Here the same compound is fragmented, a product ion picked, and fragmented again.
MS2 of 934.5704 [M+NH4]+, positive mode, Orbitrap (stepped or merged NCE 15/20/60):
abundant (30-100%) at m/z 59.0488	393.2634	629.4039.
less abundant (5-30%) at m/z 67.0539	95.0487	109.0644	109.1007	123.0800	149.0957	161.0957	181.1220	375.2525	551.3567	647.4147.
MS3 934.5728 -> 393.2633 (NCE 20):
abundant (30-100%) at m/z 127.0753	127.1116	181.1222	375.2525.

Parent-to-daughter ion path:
C47H84NO17+ -(C24H47NO12)-> C23H37O5+
What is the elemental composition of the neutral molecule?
C47H80O17
Best-matching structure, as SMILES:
COC1CC(OC2CC(C3OC(C)(O)C(C)CC3C)OC2C2(C)CCC(C3(C)CCC4(CC(O)C(C)C(C(C)C5OC(O)(CC(=O)O)C(C)C(OC)C5OC)O4)O3)O2)OC(C)C1OC
Identity:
Maduramicin
Known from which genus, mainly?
Actinomadura
